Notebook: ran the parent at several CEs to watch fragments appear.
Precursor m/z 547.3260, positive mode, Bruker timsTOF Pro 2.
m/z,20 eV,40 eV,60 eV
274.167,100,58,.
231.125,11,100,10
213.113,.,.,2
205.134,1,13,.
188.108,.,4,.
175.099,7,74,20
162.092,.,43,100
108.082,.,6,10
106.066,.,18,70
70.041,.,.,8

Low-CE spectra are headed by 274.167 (C14H20N5O+); high-CE spectra are headed by 162.092 (C10H12NO+).
Adduct	[2M+H]+
Formula	C14H19N5O
Smiles	CC(N)C(C)C(=O)Nc1cccc(Cn2cncn2)c1
